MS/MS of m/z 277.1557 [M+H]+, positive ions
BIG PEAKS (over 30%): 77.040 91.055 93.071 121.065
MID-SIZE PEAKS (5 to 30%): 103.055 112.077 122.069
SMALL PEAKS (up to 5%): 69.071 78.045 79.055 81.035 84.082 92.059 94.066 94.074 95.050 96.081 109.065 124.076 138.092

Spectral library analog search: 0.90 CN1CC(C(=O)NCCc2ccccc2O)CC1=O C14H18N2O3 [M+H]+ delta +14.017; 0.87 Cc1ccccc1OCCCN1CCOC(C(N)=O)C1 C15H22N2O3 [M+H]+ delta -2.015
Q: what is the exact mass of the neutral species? 276.1474
Candidate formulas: C14H25ClO3 (-2.9 ppm), C15H20N2O3 (+3.7 ppm), C10H21ClN6O (+6.8 ppm), C12H24N2O3S (-8.5 ppm), C10H18F2N6O (-9.4 ppm); 14 CHNOPSFCl formulas within 10 ppm
Neutral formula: C15H20N2O3
Label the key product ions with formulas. 124.076 C7H10NO+, 121.065 C8H9O+, 112.077 C6H10NO+, 103.055 C8H7+, 93.071 C7H9+, 91.055 C7H7+, 79.055 C6H7+, 77.040 C6H5+
Any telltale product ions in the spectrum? 84.082 = tetrahydropyridinium (piperidine type)
Proposed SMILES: CC1(C(=O)N2CCCc3occc3C2)CCC(=O)NC1
Which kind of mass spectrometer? Bruker timsTOF Pro 2
Collision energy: 40 eV
Collision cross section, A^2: 162.0
